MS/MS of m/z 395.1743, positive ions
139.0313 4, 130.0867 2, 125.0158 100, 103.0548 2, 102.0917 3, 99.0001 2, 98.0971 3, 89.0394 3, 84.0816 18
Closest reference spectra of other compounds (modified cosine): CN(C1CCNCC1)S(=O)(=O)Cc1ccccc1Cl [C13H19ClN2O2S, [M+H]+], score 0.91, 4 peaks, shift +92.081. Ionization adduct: [M+H]+. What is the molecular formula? C20H27ClN2O4. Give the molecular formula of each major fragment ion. 125.0158 C7H6Cl+; 89.0394 C7H5+; 84.0816 C5H10N+. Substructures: carboxylic acid, amide, lactam, benzene ring, aryl chloride. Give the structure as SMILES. CC(C)C(C(=O)NC1CCN(C(C(=O)O)C(C)C)C1=O)c1cccc(Cl)c1. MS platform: Bruker timsTOF Pro 2. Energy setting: 60 eV. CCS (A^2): 197.9.
